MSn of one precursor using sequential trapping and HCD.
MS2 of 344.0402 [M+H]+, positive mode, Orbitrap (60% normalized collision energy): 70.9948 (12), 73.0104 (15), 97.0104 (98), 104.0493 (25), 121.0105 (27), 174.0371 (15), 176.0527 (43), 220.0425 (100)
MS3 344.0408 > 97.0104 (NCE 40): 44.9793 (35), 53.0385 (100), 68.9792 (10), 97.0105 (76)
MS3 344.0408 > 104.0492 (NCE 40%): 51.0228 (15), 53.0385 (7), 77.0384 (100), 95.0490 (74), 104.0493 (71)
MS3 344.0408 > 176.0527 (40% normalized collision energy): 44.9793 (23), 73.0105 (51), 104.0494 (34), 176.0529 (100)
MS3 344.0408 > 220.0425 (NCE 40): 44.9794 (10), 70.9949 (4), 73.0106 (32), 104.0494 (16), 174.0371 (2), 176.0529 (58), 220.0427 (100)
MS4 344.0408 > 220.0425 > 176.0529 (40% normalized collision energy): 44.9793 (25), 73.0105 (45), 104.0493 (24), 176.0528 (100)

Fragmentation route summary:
C17H14NO3S2+ -(C12H9NO3S)-> C5H5S+
C17H14NO3S2+ -(C7H4O3S)-> C10H10NS+
C17H14NO3S2+ -(C6H4OS)-> C11H10NO2S+ -(CO2)-> C10H10NS+
FORMULA: C17H13NO3S2
SMILES: Cc1nc(-c2ccccc2)sc1C(=O)OCC(=O)c1cccs1
